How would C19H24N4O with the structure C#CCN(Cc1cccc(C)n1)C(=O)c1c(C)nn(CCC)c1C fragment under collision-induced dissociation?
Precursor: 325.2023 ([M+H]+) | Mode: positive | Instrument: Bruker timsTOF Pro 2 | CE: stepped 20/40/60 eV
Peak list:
mid, 5 to 30% at m/z 79.055 98.097 165.055.
high, over 30% at m/z 106.065 [C7H8N+] 123.056 [C6H7N2O+] 165.103 [C9H13N2O+] 186.127 231.149.
Collision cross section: 180.7
